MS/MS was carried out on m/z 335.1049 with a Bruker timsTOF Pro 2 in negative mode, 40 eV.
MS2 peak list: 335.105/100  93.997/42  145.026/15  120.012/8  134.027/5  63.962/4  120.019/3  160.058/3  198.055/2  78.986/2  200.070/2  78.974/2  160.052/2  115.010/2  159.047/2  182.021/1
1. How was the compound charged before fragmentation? [M-H]-
2. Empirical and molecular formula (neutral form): C14H19F3N2O2S
3. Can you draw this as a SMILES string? CS(=O)(=O)NC1CCN(Cc2cccc(C(F)(F)F)c2)CC1
